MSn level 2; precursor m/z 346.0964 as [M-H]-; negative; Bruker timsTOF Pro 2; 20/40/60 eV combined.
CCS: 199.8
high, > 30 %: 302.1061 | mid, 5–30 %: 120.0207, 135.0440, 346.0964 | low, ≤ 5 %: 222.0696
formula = C17H18ClN3O3
fragments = 302.1061 C16H17ClN3O-, 120.0207 C5H2N3O-
smiles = c1nc(C(=O)N(C)C(c2ccccc2Cl)C(C)C)cnc1C(=O)O
